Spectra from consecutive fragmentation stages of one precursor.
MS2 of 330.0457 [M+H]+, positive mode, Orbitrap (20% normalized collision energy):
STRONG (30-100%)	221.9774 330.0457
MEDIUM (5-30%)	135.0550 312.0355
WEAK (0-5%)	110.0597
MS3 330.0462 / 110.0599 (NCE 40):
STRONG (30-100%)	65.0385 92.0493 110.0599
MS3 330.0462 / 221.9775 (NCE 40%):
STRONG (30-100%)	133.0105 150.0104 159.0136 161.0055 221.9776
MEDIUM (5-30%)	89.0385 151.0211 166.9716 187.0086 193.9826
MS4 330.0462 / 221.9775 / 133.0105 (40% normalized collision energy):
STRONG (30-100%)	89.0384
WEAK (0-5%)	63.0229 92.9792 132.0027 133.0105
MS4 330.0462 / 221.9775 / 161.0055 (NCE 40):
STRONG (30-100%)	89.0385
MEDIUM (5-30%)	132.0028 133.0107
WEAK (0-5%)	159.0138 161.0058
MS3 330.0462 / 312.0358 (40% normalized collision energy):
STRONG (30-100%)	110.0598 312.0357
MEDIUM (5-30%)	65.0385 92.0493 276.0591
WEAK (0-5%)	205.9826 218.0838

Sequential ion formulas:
C16H13ClN3OS+, minus C6H8N2 gives C10H5ClNOS+, minus CClN gives C9H5OS+
C16H13ClN3OS+, minus H2O gives C16H11ClN3S+
{"formula": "C16H12ClN3OS", "smiles": "O=C(NCc1ccccn1)c1sc(Cl)nc1-c1ccccc1"}
